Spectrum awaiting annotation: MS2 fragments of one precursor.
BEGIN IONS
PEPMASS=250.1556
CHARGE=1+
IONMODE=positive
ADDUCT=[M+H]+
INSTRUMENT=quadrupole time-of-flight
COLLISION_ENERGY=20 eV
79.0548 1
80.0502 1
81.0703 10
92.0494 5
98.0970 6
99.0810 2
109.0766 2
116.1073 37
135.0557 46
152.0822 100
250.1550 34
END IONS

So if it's [M+H]+, the molecule itself is 250.1556 - 1.0073 = 249.1483 Da.
5 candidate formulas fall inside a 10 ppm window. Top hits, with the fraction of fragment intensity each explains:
C10H20FN3O3 -2.2 ppm, 26%
C13H19N3O2 +2.4 ppm, 100%
C11H24NO3P -4.2 ppm, 75%
C8H20ClN7 +5.8 ppm, 94%
Fragment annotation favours C13H19N3O2, with a +2.4 ppm error and RDBE of 6.
Taking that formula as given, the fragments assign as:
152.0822 C7H10N3O+, loss of C6H10O
135.0557 C7H7N2O+, loss of C6H13NO
116.1073 C6H14NO+, loss of C7H6N2O
98.0970 C6H12N+, loss of C7H8N2O2
92.0494 C6H6N+, loss of C7H14N2O2
81.0703 C6H9+, loss of C7H11N3O2
Cleaved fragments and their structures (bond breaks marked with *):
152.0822 *NC(=O)NCc1cccnc1
135.0557 *C(=O)NCc1cccnc1
116.1073 *NC1(CO)CCCC1
98.0970 *CC1(N*)CCCC1
So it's C(NC(=O)NC1(CO)CCCC1)c1cccnc1, which fits C13H19N3O2.
